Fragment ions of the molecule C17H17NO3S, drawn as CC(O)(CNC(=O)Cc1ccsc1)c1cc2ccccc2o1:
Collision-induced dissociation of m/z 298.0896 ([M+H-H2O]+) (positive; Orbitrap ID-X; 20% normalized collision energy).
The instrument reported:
174.0914[100.0%] 298.0896[13.1%] 152.0164[9.5%] 97.0106[8.4%] 200.0706[2.5%]
